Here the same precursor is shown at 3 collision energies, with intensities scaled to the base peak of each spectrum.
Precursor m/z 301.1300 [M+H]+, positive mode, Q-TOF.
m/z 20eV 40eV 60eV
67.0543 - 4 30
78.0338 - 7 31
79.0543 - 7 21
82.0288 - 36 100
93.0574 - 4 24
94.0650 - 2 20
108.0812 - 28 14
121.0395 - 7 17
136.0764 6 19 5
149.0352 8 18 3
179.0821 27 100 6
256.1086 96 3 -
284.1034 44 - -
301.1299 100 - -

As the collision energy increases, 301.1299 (C15H17N4O3+) gives way to 82.0288 (C4H4NO+) as the dominant ion.
For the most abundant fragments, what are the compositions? 284.1034 C15H14N3O3+; 256.1086 C14H14N3O2+; 179.0821 C9H11N2O2+; 149.0352 C7H5N2O2+; 136.0764 C8H10NO+; 121.0395 C6H5N2O+; 108.0812 C7H10N+; 94.0650 C6H8N+. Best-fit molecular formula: C15H16N4O3. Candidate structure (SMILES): Cc1cc(C2CCCN2C(=O)c2ccc(C(N)=O)nc2)on1.
